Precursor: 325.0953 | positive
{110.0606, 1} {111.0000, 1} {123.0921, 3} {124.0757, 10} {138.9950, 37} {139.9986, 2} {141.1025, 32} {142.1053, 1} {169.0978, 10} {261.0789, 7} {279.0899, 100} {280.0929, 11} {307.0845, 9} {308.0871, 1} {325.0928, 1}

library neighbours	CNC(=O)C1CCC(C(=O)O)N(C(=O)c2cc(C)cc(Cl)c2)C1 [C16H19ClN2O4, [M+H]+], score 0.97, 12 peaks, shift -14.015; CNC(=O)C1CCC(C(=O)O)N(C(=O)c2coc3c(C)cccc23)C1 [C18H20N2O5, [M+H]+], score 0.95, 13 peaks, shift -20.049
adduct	[M+H]+
formula	C15H17ClN2O4
fragments	279.0899 C14H16ClN2O2+; 141.1025 C7H13N2O+; 138.9950 C7H4ClO+
neutral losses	CH2O2 (formic acid (or H2O + CO)) to 279.0899
smiles	CNC(=O)C1CCC(C(=O)O)N(C(=O)c2ccc(Cl)cc2)C1
instrument	Bruker timsTOF Pro 2
collision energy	20 eV
ccs	169.7
